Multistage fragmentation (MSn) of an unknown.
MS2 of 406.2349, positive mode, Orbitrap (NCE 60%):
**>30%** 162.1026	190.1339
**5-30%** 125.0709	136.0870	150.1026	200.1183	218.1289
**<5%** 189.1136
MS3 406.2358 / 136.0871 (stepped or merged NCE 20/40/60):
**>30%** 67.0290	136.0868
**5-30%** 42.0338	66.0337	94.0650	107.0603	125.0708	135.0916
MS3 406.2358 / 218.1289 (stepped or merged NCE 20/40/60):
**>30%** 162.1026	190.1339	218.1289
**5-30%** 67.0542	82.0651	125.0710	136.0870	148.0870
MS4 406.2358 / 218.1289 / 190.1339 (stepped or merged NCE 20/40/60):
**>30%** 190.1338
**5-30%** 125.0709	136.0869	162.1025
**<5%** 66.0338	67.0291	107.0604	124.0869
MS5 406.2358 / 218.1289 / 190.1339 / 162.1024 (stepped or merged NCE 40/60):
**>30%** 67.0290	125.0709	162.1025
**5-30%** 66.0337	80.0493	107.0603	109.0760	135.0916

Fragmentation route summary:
C22H28N7O+, minus C15H18N4O gives C7H10N3+
C22H28N7O+, minus C10H12N4 gives C12H16N3O+, minus CO gives C11H16N3+, minus C2H4 gives C9H12N3+
Question: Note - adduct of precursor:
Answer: [M+H]+
Question: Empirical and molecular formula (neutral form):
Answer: C22H27N7O
Question: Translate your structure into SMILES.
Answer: n1c(C)cc(C)nc1N1CCCC(C(=O)Nc2n[nH]c(CCc3ccccc3)n2)C1
